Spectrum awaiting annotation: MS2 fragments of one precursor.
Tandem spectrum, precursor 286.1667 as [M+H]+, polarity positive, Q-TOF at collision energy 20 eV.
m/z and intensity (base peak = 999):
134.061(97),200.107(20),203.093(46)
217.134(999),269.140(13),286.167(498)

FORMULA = C15H19N5O
NAME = 3-{[4-(1H-1,2,4-triazol-1-yl)piperidin-1-yl]methyl}benzamide
SMILES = NC(=O)c1cccc(CN2CCC(n3cncn3)CC2)c1
